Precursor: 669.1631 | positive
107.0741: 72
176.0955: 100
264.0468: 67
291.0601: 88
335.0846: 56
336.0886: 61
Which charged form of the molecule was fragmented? [2M+H]+
Formula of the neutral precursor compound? C16H15FN2O3S
Formula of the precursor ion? C32H31F2N4O6S2+
Major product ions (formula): 291.0601 C14H12FN2O2S+
Annotated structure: CC(=O)N1Cc2ccc(NS(=O)(=O)c3ccccc3F)cc2C1
Which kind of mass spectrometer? Bruker timsTOF Pro 2
Energy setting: 60 eV
CCS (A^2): 241.0
